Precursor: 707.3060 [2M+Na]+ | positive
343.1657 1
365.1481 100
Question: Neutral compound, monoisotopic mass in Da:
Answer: 342.1580
Question: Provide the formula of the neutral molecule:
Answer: C19H22N2O4
Question: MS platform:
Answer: Bruker timsTOF Pro 2
Question: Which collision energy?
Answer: 40 eV
Question: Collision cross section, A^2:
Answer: 252.9
